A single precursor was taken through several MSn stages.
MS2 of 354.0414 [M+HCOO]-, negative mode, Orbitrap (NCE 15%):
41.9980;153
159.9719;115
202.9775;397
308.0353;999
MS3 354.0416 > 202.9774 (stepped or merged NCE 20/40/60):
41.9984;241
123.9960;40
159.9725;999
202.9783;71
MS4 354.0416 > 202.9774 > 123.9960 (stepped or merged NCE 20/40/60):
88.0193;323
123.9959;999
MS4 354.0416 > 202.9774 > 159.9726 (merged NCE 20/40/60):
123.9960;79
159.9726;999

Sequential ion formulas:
C15H14Cl2N3O3- -(C8H9NO2)-> C7H5Cl2N2O- -(CH2ClNO)-> C6H3ClN-
C15H14Cl2N3O3- -(C8H9NO2)-> C7H5Cl2N2O- -(CHNO)-> C6H4Cl2N-
Anyone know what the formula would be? C14H13Cl2N3O
Suggested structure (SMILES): O=C(NCCc1ccncc1)Nc1ccc(Cl)c(Cl)c1
Which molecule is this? N-(3,4-dichlorophenyl)-N'-[2-(4-pyridinyl)ethyl]urea
